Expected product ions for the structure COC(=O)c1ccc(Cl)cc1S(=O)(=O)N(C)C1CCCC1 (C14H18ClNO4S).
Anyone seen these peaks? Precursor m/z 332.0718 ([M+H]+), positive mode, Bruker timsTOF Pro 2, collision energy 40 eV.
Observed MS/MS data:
ProductMz  Rel. Int.
77.038  6.0
111.000  14.3
125.016  8.1
125.987  10.6
133.065  21.8
138.995  8.4
140.026  7.7
141.011  5.4
153.982  4.8
154.990  18.0
168.022  42.9
169.006  100.0
170.014  24.1
202.957  8.8
231.983  62.1
232.967  54.2
Collision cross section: 167.1
